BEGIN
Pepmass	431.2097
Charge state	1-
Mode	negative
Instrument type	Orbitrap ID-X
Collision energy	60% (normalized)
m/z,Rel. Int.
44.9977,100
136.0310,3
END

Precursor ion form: [M+HCOO]-
Q: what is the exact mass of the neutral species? 386.2118
Candidate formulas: C21H27FN4O2 (-0.8 ppm), C13H29ClF2N8O (-1.5 ppm), C14H27FN10S (-2.6 ppm), C18H28F2N4O3 (-3.8 ppm); 32 CHNOPSFCl formulas within 5 ppm
From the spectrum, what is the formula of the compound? C21H27FN4O2
Which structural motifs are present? amide; nitrile; pyridine; piperidine; aryl fluoride
Annotated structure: N#Cc1cnc(N2CCC(C3(NC(=O)CCC4CCCO4)CC3)CC2)c(F)c1
